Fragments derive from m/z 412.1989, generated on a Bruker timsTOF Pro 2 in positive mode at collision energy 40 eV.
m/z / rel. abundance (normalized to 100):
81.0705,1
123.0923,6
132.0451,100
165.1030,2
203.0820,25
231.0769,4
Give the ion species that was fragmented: [M+H]+. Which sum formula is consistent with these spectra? C21H25N5O4. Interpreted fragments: 203.0820 C11H11N2O2+; 132.0451 C8H6NO+; 123.0923 C7H11N2+. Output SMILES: CCn1c(=O)c2ccccc2n(CC(=O)NC2(c3noc(C)n3)CCCCC2)c1=O.
